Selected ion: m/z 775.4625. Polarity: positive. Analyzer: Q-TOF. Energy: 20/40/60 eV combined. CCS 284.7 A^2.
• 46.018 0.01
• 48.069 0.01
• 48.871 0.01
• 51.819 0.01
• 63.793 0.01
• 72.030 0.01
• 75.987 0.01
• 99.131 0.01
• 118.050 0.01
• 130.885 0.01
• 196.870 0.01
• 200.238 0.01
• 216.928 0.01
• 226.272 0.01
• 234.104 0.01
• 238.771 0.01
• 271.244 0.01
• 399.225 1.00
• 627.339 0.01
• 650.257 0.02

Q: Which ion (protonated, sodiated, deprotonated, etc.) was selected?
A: [2M+Na]+
Q: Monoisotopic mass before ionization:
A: 376.2362
Q: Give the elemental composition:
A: C21H32N2O4
Q: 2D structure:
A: O=C(COC1CCN(C)CC1)N1CCC(OCc2ccccc2OC)CC1
